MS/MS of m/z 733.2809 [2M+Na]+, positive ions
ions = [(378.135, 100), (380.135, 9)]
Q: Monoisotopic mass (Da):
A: 355.1453
Q: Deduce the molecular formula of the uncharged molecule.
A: C17H25NO5S
Q: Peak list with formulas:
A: 378.135 C17H25NNaO5S+
Q: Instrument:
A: Bruker timsTOF Pro 2
Q: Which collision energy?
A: stepped 20/40/60 eV
Q: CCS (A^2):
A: 260.5
